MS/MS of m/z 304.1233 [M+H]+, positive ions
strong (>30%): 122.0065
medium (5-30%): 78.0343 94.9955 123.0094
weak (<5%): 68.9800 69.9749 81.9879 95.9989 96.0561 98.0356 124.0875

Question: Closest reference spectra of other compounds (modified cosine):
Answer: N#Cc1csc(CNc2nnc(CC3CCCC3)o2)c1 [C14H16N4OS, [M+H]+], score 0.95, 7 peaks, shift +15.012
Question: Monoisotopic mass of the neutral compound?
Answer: 303.1154
Question: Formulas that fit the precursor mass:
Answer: C11H24ClFNO3P (-2.0 ppm), C14H17N5OS (+2.1 ppm), C16H15F2N3O (-7.6 ppm), C11H21N5OS2 (-9.0 ppm); 35 CHNOPSFCl formulas within 10 ppm
Question: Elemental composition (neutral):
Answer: C14H17N5OS
Question: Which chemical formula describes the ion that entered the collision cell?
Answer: C14H18N5OS+
Question: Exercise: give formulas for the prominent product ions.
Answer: 122.0065 C6H4NS+; 94.9955 C5H3S+; 78.0343 C5H4N+
Question: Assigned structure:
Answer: CCn1cnnc1C1CN(Cc2ccc(C#N)s2)CCO1
Question: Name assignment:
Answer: 5-{[2-(4-ethyl-4H-1,2,4-triazol-3-yl)morpholin-4-yl]methyl}thiophene-2-carbonitrile
Question: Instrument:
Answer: Bruker timsTOF Pro 2
Question: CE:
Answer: 60 eV
Question: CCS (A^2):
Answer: 170.8
